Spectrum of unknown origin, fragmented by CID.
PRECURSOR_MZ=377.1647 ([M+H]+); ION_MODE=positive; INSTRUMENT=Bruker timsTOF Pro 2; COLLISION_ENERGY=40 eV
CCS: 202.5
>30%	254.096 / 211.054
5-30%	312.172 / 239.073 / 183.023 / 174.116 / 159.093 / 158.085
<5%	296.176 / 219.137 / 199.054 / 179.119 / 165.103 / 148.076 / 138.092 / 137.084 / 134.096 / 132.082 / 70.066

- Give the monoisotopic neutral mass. 376.1569
- Composition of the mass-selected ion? C18H25N4O3S+
- Which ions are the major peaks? 296.176 C18H22N3O+, 254.096 C11H16N3O2S+, 174.116 C11H14N2+, 159.093 C10H11N2+, 158.085 C10H10N2+, 138.092 C8H12NO+, 70.066 C4H8N+
- What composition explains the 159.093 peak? C10H11N2+
- For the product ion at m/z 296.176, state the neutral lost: H3NO2S
- Composition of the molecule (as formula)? C18H24N4O3S
- RDBE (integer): 9
- Functional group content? tertiary amine; aniline nitrogen; sulfonamide; benzene ring; piperazine
- Canonical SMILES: NS(=O)(=O)c1ccc(N2CCN(Cc3noc4c3CCCC4)CC2)cc1
